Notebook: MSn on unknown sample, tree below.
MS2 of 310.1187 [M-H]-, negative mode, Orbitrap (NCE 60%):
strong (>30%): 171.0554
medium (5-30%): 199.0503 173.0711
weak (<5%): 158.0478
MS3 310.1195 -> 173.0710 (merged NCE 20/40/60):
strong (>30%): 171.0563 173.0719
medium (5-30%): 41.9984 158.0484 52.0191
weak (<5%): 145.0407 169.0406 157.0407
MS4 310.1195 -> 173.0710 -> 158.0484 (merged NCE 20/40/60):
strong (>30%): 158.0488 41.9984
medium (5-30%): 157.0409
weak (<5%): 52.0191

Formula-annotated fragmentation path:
C17H16N3O3- -(C7H7NO2)-> C10H9N2O- -(CH3)-> C9H6N2O-
formula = C17H17N3O3
smiles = O=C(CCc1nc(=O)c2ccccc2[nH]1)NCCc1ccco1
